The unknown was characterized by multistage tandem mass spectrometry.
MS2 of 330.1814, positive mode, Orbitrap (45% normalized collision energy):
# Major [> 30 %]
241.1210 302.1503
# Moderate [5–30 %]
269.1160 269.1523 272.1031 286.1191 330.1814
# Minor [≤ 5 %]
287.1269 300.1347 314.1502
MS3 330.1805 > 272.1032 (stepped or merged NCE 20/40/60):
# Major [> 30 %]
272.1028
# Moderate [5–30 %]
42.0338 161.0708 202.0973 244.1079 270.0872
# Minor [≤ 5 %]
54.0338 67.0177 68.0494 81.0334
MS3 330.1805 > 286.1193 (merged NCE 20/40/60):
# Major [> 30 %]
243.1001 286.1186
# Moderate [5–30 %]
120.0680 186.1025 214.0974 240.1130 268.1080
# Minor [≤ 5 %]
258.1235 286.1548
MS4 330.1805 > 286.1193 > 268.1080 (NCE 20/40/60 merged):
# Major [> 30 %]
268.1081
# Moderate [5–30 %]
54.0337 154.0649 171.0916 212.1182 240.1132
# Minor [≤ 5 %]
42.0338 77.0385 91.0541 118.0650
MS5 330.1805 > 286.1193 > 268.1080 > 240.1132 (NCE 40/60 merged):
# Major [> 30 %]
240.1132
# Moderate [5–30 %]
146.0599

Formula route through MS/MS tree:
C18H24N3O3+ -(C4H10)-> C14H14N3O3+
C18H24N3O3+ -(C3H8)-> C15H16N3O3+ -(H2O)-> C15H14N3O2+ -(CO)-> C14H14N3O+
So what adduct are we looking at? [M+H]+. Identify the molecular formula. C18H23N3O3. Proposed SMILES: COc1cc(Nc2cc(C3CCC3)nc(C)n2)cc(OC)c1OC.
